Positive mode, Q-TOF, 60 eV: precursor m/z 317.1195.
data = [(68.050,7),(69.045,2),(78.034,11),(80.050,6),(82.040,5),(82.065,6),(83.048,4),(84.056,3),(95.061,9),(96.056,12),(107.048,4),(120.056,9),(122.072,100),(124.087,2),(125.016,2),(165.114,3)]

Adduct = [M+Na]+
Formula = C14H19FN4S
Groups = secondary amine, tertiary amine, pyrrolidine, thiophene, imidazole
Smiles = s1cccc1CN1CC(F)CC1CNCc1ncc[nH]1
